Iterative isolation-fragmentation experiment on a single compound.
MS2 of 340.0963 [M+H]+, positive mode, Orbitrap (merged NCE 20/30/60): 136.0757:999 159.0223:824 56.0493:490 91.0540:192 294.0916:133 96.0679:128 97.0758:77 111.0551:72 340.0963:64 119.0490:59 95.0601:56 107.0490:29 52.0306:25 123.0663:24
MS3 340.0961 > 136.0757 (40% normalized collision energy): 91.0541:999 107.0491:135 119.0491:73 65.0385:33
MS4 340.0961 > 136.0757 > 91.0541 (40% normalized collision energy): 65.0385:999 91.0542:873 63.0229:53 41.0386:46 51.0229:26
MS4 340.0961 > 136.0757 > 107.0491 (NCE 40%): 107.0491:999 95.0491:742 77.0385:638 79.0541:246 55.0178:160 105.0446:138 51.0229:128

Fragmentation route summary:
C14H18N3O5S+ -(C6H8N2O4S)-> C8H10NO+ -(CH3NO)-> C7H7+
C14H18N3O5S+ -(C6H8N2O4S)-> C8H10NO+ -(CH3N)-> C7H7O+
Question: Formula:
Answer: C14H17N3O5S
Question: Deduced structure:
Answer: Cc1c(S(=O)(=O)NC(Cc2ccc(O)cc2)C(=O)O)cnn1C
